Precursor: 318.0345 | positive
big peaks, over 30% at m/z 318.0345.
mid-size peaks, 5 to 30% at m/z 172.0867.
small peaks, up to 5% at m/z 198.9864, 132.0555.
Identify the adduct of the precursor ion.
[M+H]+
State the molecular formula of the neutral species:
C13H12BrN5
For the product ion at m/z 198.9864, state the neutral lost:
C6H5N3
How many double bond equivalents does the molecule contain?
10
Anyone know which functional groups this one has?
nitrile, pyridine, pyrazole, aryl bromide
Compound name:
4-{3-[(4-bromo-1H-pyrazol-1-yl)methyl]azetidin-1-yl}pyridine-2-carbonitrile
Proposed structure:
N#Cc1cc(N2CC(Cn3cc(Br)cn3)C2)ccn1
Instrument:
Orbitrap ID-X
Which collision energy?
NCE 20%
